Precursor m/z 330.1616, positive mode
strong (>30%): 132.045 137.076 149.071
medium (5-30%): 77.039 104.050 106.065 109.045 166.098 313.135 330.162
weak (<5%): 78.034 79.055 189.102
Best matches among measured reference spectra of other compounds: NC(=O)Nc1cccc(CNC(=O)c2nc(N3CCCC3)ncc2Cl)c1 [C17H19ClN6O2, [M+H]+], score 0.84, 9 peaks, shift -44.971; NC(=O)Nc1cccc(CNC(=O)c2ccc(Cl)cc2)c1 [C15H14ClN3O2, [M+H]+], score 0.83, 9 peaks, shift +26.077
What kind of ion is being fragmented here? [M+H]+
Which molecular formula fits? C18H20FN3O2
Main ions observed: 149.071 C8H9N2O+; 137.076 C9H10F+; 132.045 C8H6NO+
Which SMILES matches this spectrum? CC(C)(C(=O)NCc1cccc(NC(N)=O)c1)c1ccccc1F
Common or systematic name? N-{[3-(carbamoylamino)phenyl]methyl}-2-(2-fluorophenyl)-2-methylpropanamide
Which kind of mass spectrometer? Bruker timsTOF Pro 2
Energy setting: 20/40/60 eV combined
Collision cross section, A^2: 174.9
